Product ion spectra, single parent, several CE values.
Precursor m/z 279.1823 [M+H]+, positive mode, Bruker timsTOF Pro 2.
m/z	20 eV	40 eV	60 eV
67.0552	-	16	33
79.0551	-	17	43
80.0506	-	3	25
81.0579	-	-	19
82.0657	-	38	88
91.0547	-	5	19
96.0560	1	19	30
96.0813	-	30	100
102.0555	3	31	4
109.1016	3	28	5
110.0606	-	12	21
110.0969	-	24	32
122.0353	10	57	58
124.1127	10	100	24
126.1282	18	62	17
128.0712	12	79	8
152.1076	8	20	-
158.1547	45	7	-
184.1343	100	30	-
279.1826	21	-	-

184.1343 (C10H18NO2+) rules the low-energy spectrum, and 96.0813 (C6H10N+) rules the high-energy one.
Interpreted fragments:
184.1343 C10H18NO2+, 158.1547 C9H20NO+, 152.1076 C9H14NO+, 126.1282 C8H16N+, 124.1127 C8H14N+, 122.0353 C5H4N3O+, 110.0969 C7H12N+, 110.0606 C6H8NO+
Elemental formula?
C14H22N4O2
Canonical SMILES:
CCCC1(COC)CCCN1C(=O)Nc1cccnn1
